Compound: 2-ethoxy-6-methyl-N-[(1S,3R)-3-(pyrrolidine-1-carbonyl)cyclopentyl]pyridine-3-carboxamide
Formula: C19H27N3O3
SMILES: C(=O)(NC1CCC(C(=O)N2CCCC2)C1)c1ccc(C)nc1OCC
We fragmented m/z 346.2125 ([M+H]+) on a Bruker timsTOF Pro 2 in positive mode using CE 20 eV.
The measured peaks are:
136.040 4
164.071 100
166.123 13
247.108 3
275.139 12
318.181 4
346.213 77
Collision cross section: 189.1
